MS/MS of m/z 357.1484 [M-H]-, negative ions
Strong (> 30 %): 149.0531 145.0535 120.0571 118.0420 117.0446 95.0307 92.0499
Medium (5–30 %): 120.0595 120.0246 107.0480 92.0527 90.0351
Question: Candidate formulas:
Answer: C17H19FN6O2 (+0.9 ppm), C14H28F2N2O2S2 (-1.0 ppm), C18H28Cl2N2O (-6.1 ppm); 73 CHNOPSFCl formulas within 10 ppm
Question: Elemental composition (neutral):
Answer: C17H19FN6O2
Question: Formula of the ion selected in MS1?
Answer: C17H18FN6O2-
Question: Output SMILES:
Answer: COC1CN(Cc2nc(Cc3cccc(F)c3)no2)CC1c1c[nH]nn1
Question: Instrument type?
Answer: Bruker timsTOF Pro 2
Question: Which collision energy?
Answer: 60 eV
Question: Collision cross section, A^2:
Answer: 183.2
